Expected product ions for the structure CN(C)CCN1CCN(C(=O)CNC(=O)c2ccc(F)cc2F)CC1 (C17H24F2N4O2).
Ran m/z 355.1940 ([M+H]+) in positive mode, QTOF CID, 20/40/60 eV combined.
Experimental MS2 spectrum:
moz 70.0653, h 7, ion C4H8N+
moz 72.0809, h 48, ion C4H10N+
moz 113.0200, h 6, ion C6H3F2+
moz 113.1077, h 37, ion C6H13N2+
moz 141.0153, h 99, ion C7H3F2O+
moz 170.0419, h 10, ion C8H6F2NO+
moz 310.1365, h 69, ion C15H18F2N3O2+
moz 355.1944, h 100, ion C17H25F2N4O2+
CCS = 174.9
